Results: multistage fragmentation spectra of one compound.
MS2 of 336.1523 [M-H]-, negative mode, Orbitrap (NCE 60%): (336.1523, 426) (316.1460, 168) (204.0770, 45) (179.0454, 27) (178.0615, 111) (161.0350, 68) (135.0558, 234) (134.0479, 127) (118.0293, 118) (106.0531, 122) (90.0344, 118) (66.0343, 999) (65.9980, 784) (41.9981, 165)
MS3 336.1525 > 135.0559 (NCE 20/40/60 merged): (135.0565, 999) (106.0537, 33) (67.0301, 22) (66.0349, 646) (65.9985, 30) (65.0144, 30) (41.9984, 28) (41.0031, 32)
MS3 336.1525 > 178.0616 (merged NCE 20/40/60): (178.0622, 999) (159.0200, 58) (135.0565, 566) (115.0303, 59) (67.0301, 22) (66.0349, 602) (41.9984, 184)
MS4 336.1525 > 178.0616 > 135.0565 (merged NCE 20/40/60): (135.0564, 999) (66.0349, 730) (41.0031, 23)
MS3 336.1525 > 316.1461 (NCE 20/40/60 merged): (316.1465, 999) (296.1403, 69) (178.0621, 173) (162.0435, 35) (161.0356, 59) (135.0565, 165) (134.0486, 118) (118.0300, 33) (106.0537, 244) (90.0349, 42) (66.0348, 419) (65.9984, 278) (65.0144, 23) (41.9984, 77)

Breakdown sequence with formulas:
C17H20F2N3O2- -(C10H13F2NO)-> C7H7N2O-
C17H20F2N3O2- -(C9H12F2)-> C8H8N3O2- -(CHNO)-> C7H7N2O-
C17H20F2N3O2- -(FH)-> C17H19FN3O2-
1. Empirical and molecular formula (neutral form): C17H21F2N3O2
2. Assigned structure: O=C(c1cnc(C2CC2)[nH]c1=O)N1C2CCC1CC(CC(F)F)C2
